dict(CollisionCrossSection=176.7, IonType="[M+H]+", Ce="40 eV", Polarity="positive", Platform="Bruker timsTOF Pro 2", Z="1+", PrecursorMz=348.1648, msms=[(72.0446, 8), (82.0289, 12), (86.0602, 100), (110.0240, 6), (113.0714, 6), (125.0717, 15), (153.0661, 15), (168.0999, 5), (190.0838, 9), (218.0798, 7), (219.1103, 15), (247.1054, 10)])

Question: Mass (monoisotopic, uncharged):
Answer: 347.1569
Question: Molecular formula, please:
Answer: C14H20F3N5O2
Question: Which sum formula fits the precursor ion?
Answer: C14H21F3N5O2+
Question: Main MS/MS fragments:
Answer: 168.0999 C7H13F3N+, 86.0602 C4H8NO+, 82.0289 C4H4NO+, 72.0446 C3H6NO+
Question: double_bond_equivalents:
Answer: 6
Question: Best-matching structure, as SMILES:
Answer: CN(C)C(=O)Cn1cc(C(=O)N2CCCCCC2C(F)(F)F)nn1
